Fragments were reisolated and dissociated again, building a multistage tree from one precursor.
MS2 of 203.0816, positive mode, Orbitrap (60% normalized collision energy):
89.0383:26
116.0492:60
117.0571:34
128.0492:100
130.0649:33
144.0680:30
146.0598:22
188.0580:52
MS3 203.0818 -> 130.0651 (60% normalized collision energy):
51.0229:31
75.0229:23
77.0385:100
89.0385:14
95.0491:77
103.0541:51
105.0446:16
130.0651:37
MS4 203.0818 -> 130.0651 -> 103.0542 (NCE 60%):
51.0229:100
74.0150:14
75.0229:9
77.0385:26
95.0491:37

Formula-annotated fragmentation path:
C11H11N2O2+ -(C2H3NO2)-> C9H8N+ -(CHN)-> C8H7+
Adduct: [M+H]+
Formula: C11H10N2O2
Smiles: CNc1cc(C(=O)O)c2ccccc2n1
